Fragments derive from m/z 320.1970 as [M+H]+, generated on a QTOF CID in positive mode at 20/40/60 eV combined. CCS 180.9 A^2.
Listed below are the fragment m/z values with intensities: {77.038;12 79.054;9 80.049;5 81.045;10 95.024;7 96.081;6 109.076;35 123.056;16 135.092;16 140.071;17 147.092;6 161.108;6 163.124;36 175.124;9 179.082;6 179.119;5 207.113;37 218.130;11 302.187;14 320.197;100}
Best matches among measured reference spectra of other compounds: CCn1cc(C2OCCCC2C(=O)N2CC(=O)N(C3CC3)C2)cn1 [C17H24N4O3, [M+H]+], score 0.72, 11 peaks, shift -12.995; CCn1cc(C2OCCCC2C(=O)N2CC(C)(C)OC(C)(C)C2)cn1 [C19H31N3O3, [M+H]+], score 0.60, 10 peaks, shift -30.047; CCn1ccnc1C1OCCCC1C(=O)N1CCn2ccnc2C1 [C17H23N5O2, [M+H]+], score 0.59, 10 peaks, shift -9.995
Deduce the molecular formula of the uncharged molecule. C17H25N3O3
Which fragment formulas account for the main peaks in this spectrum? 207.113 C11H15N2O2+; 163.124 C10H15N2+; 140.071 C7H10NO2+; 135.092 C8H11N2+; 109.076 C6H9N2+
Give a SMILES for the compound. CCn1cc(C2OCCCC2C(=O)N2CC(O)(C3CC3)C2)cn1
